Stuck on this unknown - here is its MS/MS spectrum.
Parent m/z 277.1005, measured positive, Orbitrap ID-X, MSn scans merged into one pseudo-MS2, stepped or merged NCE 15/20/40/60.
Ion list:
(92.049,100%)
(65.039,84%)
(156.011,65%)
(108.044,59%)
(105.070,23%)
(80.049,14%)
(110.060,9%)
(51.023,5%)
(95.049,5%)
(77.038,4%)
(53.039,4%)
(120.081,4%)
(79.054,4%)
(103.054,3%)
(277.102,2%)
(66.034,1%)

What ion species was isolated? [M+H]+
How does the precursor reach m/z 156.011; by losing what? C8H11N
Best-fit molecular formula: C14H16N2O2S
Number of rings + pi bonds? 8
Substructures: aniline nitrogen; sulfonamide; benzene ring
Q: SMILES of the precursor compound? Nc1ccc(S(=O)(=O)NCCc2ccccc2)cc1
